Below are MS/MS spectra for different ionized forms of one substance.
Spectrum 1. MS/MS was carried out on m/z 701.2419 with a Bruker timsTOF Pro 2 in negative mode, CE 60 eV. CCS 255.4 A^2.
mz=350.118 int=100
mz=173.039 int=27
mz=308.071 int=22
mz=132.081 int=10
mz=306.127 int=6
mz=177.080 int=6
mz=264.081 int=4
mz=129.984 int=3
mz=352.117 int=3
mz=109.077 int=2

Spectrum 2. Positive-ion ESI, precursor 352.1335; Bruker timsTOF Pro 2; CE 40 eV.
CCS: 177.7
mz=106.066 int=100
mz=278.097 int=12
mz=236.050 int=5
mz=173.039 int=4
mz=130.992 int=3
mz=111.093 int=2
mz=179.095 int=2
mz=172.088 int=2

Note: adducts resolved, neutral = 351.1246 from 701.2419 as [2M-H]-; 351.1262 from 352.1335 as [M+H]+.
{"formula": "C16H21N3O4S", "fragments": "from the [2M-H]- precursor, 350.118 C16H20N3O4S-; 173.039 C6H9N2O2S-; 132.081 C9H10N-", "smiles": "CC(Cc1ccc(NS(=O)(=O)c2cn(C(C)C)cn2)cc1)C(=O)O"}
